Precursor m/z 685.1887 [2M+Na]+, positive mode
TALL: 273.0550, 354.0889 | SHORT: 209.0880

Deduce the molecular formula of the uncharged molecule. C16H17N3O3S
Which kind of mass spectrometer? Bruker timsTOF Pro 2
Which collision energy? 40 eV
Collision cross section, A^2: 247.9
